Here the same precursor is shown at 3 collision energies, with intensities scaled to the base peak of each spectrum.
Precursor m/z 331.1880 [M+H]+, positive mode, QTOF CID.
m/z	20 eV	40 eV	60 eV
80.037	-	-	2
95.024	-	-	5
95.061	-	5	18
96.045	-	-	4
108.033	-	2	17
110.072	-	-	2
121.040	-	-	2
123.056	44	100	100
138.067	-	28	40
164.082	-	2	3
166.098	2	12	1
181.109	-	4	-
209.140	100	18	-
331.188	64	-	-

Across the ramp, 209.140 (C10H17N4O+) is the base peak at the low end and 123.056 (C6H7N2O+) at the high end.
Formula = C16H22N6O2
Smiles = CCOc1ccnc(N2CCN(C(=O)c3cn[nH]c3CC)CC2)n1
Name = 4-ethoxy-2-[4-(5-ethyl-1H-pyrazole-4-carbonyl)piperazin-1-yl]pyrimidine
